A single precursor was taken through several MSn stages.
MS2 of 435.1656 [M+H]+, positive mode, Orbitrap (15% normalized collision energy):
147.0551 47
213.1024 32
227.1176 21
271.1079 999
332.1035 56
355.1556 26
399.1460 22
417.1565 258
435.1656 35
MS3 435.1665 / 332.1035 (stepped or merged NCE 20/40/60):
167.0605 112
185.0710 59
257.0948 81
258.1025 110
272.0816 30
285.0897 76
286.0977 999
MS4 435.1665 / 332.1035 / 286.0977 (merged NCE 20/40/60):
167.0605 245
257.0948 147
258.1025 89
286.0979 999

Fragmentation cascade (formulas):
C23H23N4O5+, minus C4H9NO2 gives C19H14N3O3+, minus CH2O2 gives C18H12N3O+
- Provide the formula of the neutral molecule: C23H22N4O5
- Propose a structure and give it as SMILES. C1(O)(CC(C(=O)O)n2cnc3ccccc3c2=O)c2ccccc2N2C(=O)C(C)(C)NC21
- Putative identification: Tryptoquivaline Q
